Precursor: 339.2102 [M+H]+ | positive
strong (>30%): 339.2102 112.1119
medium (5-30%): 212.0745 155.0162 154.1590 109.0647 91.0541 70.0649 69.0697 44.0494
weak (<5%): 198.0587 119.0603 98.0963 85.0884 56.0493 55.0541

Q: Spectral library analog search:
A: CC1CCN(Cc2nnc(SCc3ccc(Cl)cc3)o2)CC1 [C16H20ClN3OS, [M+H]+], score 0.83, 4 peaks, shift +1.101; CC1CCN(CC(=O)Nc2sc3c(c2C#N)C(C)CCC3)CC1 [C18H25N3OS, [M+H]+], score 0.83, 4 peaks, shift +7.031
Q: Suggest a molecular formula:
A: C18H30N2O2S
Q: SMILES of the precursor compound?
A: Cc1cccc(S(=O)(=O)N(C)C(C)CCN2CCC(C)CC2)c1
Q: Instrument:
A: Orbitrap ID-X
Q: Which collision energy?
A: NCE 20/45/60 merged
